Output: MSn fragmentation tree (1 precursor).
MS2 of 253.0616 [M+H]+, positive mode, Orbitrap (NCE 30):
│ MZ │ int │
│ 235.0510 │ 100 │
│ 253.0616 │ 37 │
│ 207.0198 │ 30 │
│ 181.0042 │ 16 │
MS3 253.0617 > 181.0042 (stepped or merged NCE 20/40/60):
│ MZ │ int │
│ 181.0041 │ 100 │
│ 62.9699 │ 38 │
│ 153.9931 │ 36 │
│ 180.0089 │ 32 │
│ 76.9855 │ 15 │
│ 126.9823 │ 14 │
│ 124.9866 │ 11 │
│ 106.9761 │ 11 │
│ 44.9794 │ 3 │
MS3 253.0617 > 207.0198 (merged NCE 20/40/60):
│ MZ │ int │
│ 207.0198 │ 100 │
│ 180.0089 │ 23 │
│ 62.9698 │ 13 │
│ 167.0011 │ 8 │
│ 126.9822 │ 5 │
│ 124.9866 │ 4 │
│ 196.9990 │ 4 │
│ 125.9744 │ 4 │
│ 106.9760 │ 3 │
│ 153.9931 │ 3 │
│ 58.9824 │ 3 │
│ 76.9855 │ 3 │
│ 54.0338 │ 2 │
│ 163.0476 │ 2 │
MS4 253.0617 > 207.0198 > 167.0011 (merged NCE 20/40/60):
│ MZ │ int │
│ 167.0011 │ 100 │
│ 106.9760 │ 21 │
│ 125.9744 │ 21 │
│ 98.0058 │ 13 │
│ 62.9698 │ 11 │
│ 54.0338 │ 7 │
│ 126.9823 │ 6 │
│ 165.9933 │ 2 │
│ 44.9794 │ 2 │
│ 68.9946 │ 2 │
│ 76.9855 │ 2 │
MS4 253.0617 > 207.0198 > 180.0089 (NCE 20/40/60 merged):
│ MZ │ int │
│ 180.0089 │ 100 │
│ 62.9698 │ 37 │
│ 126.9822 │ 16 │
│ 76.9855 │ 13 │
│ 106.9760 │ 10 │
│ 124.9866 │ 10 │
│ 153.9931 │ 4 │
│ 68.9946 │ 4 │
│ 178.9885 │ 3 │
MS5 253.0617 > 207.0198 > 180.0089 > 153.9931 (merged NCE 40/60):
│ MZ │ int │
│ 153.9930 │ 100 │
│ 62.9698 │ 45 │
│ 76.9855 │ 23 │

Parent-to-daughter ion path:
C9H12F3N2OS+ -(C4H8O)-> C5H4F3N2S+
C9H12F3N2OS+ -(C2H6O)-> C7H6F3N2S+ -(C2H2N)-> C5H4F3NS+
C9H12F3N2OS+ -(C2H6O)-> C7H6F3N2S+ -(CHN)-> C6H5F3NS+ -(C2H2)-> C4H3F3NS+
1. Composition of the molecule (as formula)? C9H11F3N2OS
2. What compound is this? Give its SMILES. c1nc(N2CCCC(O)C2)sc1C(F)(F)F
